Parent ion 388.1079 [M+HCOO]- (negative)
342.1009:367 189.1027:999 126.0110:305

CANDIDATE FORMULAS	C18H18ClN3O2 (+2.7 ppm), C8H16ClF2N9O2 (+3.9 ppm), C11H20F3N5S2 (-4.4 ppm); 32 CHNOPSFCl formulas within 5 ppm
FORMULA	C18H18ClN3O2
PRECURSOR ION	C19H19ClN3O4-
FRAGMENTS	342.1009 C18H17ClN3O2-, 189.1027 C11H13N2O-, 126.0110 C6H5ClN-
NEUTRAL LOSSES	CH2O2 (formic acid from the adduct) to 342.1009
SMILES	O=C(Nc1ccc(C(=O)N2CCCC2)cc1)Nc1cccc(Cl)c1
INSTRUMENT	Orbitrap ID-X
COLLISION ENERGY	NCE 20
